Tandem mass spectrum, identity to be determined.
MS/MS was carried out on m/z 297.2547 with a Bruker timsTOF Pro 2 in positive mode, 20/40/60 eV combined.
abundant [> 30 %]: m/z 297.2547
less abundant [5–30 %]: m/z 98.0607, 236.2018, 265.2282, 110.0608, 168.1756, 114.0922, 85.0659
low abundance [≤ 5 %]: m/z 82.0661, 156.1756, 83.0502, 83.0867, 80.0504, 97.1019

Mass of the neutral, [M+H]+ basis: 297.2547 - 1.0073 = 296.2474 Da
Within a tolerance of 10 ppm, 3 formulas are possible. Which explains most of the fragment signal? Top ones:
C17H32N2O2 +3.5 ppm, 100%
C12H30F2N6 -8.7 ppm, 3%
C10H29FN8O +8.7 ppm, 35%
m/z 168.1756 fits C17H32N2O2 (as C11H22N+) and rules out C10H29FN8O.
C17H32N2O2 was retained as the molecular formula: +3.5 ppm, RDBE 3, best fragment agreement.
Assigned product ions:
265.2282 C16H29N2O+, loss of methanol (CH4O)
236.2018 C15H26NO+, loss of C2H7NO
168.1756 C11H22N+, loss of C6H11NO2
156.1756 C10H22N+, loss of C7H11NO2
114.0922 C6H12NO+, loss of C11H21NO
110.0608 C6H8NO+, loss of C11H25NO
98.0607 C5H8NO+, loss of C12H25NO
85.0659 C5H9O+, loss of C12H24N2O
82.0661 C5H8N+, loss of C12H25NO2
Candidate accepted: COC1(C(=O)NC(C)CCC2CCCCC2)CCNCC1, C17H32N2O2.
